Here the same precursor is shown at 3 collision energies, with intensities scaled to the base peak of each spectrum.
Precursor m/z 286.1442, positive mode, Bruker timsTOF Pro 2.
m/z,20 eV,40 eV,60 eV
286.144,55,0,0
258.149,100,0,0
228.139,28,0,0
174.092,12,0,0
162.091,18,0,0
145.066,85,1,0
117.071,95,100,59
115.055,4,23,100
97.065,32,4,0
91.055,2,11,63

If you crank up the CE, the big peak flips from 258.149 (C16H20NO2+) to 115.055 (C9H7+).
By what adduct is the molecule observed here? [M+H-NH3]+. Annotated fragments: 258.149 C16H20NO2+, 228.139 C15H18NO+, 174.092 C11H12NO+, 162.091 C10H12NO+, 145.066 C10H9O+, 117.071 C9H9+, 115.055 C9H7+, 97.065 C6H9O+. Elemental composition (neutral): C17H22N2O3. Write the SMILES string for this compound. NC(=O)C1(CNC(=O)C2(c3ccccc3)CC2)CCOCC1. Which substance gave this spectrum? 4-{[(1-phenylcyclopropyl)formamido]methyl}oxane-4-carboxamide.
